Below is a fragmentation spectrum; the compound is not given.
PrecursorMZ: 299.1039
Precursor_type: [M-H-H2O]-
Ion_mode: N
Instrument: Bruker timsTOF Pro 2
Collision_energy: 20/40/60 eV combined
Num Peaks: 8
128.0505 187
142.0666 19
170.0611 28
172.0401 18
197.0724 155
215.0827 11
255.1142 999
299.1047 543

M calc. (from [M-H-H2O]-): 299.1039 + 19.0178 = 318.1217 Da
Only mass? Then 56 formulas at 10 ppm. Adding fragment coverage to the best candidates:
C8H20ClFN6O4 -0.4 ppm, 99%
C16H18N2O5 +0.5 ppm, 100%
C9H18N8O3S -1.6 ppm, 100%
C10H19N6O4P +3.8 ppm, 100%
C9H15FN8O4 +5.4 ppm, 100%
Result: C16H18N2O5 (+0.5 ppm, RDBE 9). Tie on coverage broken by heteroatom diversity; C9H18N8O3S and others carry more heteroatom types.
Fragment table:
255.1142 C15H15N2O2-, loss of carbon dioxide (CO2)
197.0724 C12H9N2O-, loss of C4H6O3
128.0505 C9H6N-, loss of C7H9NO4
Correct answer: CC(=O)N1c2ccccc2CC1C(=O)N1CCOC(C(=O)O)C1 with formula C16H18N2O5
